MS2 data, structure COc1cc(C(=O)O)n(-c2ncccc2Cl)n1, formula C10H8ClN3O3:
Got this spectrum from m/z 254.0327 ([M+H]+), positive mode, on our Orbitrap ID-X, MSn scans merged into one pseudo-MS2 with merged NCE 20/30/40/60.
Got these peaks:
130.005|0.23
138.010|0.66
153.021|0.31
167.013|0.20
193.004|0.23 C8H4ClN3O+
195.019|0.65 C8H6ClN3O+
210.043|1.00 C9H9ClN3O+
236.022|0.50 C10H7ClN3O2+
